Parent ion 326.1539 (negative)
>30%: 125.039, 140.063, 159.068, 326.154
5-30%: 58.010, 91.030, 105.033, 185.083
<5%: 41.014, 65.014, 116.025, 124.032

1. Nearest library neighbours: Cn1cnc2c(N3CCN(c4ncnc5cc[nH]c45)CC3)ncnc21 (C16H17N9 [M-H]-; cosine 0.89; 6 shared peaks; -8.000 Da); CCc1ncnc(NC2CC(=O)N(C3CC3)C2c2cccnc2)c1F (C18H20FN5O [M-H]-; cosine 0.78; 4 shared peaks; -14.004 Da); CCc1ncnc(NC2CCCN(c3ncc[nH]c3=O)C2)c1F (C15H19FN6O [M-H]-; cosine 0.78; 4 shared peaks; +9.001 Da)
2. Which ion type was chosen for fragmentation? [M-H]-
3. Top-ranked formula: C16H18FN7
4. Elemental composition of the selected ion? C16H17FN7-
5. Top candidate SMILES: CCc1ncnc(N2CCN(c3ncnc4cc[nH]c34)CC2)c1F
6. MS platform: Orbitrap ID-X, MSn scans merged into one pseudo-MS2
7. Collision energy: merged NCE 20/40/45/60
